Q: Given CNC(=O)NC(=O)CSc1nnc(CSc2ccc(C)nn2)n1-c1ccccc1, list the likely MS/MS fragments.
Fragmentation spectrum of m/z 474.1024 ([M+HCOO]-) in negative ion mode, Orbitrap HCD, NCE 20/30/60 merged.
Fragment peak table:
low abundance (<5%): [314.0529]
less abundant (5-30%): [428.0960 [C18H18N7O2S2-]	245.0491	117.0454]
abundant (>30%): [371.0744 [C16H15N6OS2-]	125.0176 [C5H5N2S-]]
